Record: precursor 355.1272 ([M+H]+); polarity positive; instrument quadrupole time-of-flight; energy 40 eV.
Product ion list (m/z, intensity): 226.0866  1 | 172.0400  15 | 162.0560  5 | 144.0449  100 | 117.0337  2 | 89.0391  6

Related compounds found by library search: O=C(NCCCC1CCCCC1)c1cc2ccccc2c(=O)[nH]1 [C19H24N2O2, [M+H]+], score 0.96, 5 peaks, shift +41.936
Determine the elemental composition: C17H17F3N2O3
What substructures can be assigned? amide; benzene ring; pyridine; morpholine; trifluoromethyl
Please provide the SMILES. CC1(C)CN(C(=O)c2cc3ccccc3c(=O)[nH]2)CC(C(F)(F)F)O1
